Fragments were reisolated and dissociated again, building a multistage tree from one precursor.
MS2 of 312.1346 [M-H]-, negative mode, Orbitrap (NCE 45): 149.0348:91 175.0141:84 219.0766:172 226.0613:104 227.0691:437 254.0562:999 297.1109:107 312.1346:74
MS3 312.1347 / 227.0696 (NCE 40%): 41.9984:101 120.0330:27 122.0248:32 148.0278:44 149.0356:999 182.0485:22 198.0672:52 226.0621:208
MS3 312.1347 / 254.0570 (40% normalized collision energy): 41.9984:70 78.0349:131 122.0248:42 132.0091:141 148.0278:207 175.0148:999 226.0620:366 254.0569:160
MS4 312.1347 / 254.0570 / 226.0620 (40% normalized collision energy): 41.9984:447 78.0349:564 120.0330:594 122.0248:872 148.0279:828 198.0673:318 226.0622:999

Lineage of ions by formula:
C17H18N3O3-, minus C5H9O gives C12H9N3O2-
C17H18N3O3-, minus C4H10 gives C13H8N3O3-, minus CO gives C12H8N3O2-
FORMULA	C17H19N3O3
SMILES	COc1cc(NC(=O)c2cccnc2)ccc1NC(=O)C(C)C
NAME	N-[4-(isobutyrylamino)-3-methoxyphenyl]nicotinamide
